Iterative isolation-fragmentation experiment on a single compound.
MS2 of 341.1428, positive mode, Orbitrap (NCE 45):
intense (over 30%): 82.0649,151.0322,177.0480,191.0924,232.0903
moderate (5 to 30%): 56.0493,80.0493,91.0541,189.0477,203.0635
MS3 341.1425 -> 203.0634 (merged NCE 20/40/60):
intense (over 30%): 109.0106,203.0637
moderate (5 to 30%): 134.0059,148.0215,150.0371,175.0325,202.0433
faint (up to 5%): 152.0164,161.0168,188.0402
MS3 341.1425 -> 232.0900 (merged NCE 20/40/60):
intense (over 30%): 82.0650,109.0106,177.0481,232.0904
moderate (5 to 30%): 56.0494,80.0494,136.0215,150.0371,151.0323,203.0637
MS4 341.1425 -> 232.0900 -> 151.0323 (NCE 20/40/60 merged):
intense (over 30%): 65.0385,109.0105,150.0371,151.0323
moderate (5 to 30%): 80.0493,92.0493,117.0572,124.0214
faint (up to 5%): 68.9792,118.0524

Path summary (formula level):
C18H21N4OS+ -(C7H10N2O)-> C11H11N2S+
C18H21N4OS+ -(C6H7NO)-> C12H14N3S+ -(C5H7N)-> C7H7N2S+
Adduct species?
[M+H]+
Assigned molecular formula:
C18H20N4OS
Proposed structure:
c1ccc2sc(N3CCN(Cc4cc(C5CC5)on4)CC3)nc2c1
